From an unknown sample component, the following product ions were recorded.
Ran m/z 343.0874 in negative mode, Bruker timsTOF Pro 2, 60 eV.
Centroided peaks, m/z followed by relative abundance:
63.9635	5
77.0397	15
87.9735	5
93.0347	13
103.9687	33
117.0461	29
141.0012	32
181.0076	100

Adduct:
[M-H]-
Mass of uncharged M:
344.0943
Identify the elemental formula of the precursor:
C16H15N4O3S-
For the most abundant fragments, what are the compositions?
141.0012 C6H5O2S-, 117.0461 C7H5N2-, 77.0397 C6H5-, 63.9635 O2S-
Mass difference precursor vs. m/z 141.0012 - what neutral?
C10H10N4O
Molecular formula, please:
C16H16N4O3S
Can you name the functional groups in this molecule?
aniline nitrogen; sulfonamide; benzene ring
Identity:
N-{5-[3-(dimethylamino)phenyl]-1,3,4-oxadiazol-2-yl}benzenesulfonamide
Structure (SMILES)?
CN(C)c1cccc(-c2nnc(NS(=O)(=O)c3ccccc3)o2)c1
